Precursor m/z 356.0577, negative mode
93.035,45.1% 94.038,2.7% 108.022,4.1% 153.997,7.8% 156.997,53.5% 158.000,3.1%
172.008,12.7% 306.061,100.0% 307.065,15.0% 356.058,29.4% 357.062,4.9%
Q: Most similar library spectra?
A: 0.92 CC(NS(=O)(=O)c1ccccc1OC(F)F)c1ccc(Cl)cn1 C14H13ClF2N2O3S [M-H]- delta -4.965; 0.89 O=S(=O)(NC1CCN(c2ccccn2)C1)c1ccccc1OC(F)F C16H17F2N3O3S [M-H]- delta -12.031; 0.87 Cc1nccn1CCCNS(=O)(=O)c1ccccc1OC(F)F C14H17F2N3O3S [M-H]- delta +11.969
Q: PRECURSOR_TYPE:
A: [M-H]-
Q: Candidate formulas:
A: C16H14F3NO3S (+0.9 ppm), C12H16N5O4PS (-3.0 ppm), C8H11ClF3N9O2 (-7.4 ppm), C10H14ClF6N3O2 (-8.1 ppm); 123 CHNOPSFCl formulas within 10 ppm
Q: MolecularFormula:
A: C16H14F3NO3S
Q: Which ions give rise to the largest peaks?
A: 306.061 C15H13FNO3S-, 172.008 C6H6NO3S-, 156.997 C6H5O3S-, 153.997 C6H4NO2S-, 93.035 C6H5O-
Q: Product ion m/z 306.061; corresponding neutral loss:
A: CF2
Q: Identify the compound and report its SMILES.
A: O=S(=O)(NC1CCc2cc(F)ccc21)c1ccccc1OC(F)F
Q: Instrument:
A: Bruker timsTOF Pro 2
Q: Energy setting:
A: stepped 20/40/60 eV
Q: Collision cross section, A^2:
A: 171.6
